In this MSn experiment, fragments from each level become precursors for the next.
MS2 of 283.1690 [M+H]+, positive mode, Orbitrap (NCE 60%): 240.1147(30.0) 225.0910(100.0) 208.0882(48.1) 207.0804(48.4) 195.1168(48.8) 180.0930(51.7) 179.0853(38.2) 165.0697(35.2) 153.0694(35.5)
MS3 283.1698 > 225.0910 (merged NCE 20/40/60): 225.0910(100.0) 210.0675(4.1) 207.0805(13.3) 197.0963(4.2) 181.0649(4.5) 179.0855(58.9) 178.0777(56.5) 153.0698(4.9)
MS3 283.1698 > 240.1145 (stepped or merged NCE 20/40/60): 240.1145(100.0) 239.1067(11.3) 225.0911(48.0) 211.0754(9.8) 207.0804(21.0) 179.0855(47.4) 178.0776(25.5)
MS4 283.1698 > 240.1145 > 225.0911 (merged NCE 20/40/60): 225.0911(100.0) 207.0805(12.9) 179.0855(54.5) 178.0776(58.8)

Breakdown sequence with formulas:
C19H23O2+ -(C4H10)-> C15H13O2+
C19H23O2+ -(C3H7)-> C16H16O2+ -(CH3)-> C15H13O2+
1. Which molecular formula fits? C19H22O2
2. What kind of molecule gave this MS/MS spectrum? Lipids and lipid-like molecules / Prenol lipids
3. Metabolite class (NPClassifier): Terpenoids > Diterpenoids
4. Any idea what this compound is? Miltirone
5. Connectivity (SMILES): CC(C)C1=Cc2ccc3c(c2C(=O)C1=O)CCCC3(C)C
